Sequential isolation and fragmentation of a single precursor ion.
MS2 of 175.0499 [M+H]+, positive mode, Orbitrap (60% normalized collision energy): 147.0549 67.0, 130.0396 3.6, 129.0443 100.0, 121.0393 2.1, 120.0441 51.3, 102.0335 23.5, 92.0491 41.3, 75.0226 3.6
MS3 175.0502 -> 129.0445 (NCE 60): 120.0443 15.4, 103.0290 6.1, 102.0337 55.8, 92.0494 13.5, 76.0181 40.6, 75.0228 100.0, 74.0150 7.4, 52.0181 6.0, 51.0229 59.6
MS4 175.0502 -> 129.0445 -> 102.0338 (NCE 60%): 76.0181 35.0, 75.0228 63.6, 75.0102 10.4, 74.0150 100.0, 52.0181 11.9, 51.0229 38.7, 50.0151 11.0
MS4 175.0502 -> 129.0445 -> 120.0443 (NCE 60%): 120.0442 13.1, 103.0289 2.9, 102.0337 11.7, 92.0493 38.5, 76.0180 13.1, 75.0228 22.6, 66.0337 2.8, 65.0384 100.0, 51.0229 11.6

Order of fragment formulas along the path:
C9H7N2O2+ -(CH2O2)-> C8H5N2+ -(CHN)-> C7H4N+
Which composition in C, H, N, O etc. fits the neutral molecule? C9H6N2O2
Structure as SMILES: O=C(O)c1ccc2cccnc2n1
